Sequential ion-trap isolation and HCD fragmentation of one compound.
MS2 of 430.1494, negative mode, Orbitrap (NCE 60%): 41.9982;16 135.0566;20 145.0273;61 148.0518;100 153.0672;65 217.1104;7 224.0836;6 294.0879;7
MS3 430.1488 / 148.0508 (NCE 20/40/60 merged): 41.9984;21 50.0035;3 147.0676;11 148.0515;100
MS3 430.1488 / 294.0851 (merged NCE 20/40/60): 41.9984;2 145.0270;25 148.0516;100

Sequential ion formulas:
C21H19F3N5O2-, minus C14H13F3N2O gives C7H6N3O-
Precursor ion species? [M-H]-
What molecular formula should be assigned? C21H20F3N5O2
Elucidated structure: c1ccc(C(=O)Nc2cc(C3CC3)nn2-c2nc(=O)cc(C(C)C)[nH]2)c(C(F)(F)F)c1
